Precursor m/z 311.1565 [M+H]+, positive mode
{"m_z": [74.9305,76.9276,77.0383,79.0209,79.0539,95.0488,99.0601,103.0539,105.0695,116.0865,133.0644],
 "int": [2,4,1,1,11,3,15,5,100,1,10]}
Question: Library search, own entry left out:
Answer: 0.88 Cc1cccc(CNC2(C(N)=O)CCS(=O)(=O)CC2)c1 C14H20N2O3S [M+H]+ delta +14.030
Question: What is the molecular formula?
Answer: C16H20F2N2O2
Question: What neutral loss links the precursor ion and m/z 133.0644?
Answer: C7H12F2N2O
Question: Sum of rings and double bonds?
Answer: 7
Question: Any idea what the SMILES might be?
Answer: c1cc(CNC(=O)NC2CCC(F)(F)CC2)cc2c1COC2
Question: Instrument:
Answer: Orbitrap ID-X
Question: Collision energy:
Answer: NCE 60
